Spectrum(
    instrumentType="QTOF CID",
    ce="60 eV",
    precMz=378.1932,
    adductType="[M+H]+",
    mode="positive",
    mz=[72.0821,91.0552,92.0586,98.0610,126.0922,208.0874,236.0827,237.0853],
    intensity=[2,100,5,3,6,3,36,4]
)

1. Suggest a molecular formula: C21H23N5O2
2. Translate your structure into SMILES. O=C(NCCC(=O)N1CCCC1)c1cnc2c(cnn2Cc2ccccc2)c1
